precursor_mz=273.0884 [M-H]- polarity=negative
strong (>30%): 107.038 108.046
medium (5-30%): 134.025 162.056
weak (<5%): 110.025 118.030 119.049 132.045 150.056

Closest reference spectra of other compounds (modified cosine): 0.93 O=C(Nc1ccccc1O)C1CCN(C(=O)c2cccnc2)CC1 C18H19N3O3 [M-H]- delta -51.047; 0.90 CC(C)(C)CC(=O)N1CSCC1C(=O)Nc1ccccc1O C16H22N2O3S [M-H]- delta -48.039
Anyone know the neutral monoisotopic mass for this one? 274.0954
Which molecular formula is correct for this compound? C14H14N2O4
Ion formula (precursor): C14H13N2O4-
2D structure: O=C(CCNC(=O)c1ccoc1)Nc1ccc(O)cc1
Which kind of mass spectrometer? Bruker timsTOF Pro 2
Which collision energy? 40 eV
CCS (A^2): 162.9
